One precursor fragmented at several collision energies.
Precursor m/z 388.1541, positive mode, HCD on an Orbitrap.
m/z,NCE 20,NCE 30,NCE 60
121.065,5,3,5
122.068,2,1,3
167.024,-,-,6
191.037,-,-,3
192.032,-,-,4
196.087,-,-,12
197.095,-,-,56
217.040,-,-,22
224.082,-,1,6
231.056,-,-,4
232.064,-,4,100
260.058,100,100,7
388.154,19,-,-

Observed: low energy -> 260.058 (C13H11ClN3O+) base peak; high energy -> 232.064 (C12H11ClN3+) base peak.
Ion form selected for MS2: [M+H]+. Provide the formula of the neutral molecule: C19H22ClN5O2. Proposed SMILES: Clc1ccc(Nc2nc(C)cc(C)n2)cc1C(=O)N(C)C1CCN(C)C1=O.
